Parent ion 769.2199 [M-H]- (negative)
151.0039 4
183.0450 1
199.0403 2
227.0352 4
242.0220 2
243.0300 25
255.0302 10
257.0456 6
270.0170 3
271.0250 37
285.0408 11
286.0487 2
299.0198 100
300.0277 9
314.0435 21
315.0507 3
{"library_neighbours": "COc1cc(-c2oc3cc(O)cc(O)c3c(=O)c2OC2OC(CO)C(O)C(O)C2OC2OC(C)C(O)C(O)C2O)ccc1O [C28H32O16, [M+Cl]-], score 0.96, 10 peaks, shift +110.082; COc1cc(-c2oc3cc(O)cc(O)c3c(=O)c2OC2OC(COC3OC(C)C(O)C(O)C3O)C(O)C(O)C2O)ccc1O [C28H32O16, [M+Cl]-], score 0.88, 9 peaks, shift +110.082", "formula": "C34H42O20", "fragments": "314.0435 C16H10O7-; 299.0198 C15H7O7-; 271.0250 C14H7O6-", "diagnostic_ions": "151.0039 = flavonoid A-ring RDA ion (1,3A-)", "class": "Flavonoids / Flavonoid glycosides", "np_class": "Shikimates and Phenylpropanoids / Flavonoids / Flavonols", "smiles": "COc1cc(-c2oc3cc(O)cc(O)c3c(=O)c2OC2OC(COC3OC(C)C(O)C(O)C3O)C(O)C(O)C2OC2OC(C)C(O)C(O)C2O)ccc1O", "name": "Typhaneoside", "reported_from": "Calendula officinalis", "instrument": "Orbitrap ID-X", "collision_energy": "60% (normalized)"}
